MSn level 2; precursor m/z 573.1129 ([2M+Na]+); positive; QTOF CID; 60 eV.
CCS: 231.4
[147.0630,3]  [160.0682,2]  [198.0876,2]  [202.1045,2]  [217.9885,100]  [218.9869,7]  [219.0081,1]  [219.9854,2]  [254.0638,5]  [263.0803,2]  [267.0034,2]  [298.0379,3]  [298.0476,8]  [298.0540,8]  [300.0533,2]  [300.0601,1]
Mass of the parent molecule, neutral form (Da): 275.0616. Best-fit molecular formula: C14H13NO3S. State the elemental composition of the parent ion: C28H26N2NaO6S2+. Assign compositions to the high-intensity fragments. 217.9885 C8H5NNaO3S+. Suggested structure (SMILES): O=C(OC1(C2CC2)CC1)c1csc(-c2ccco2)n1.
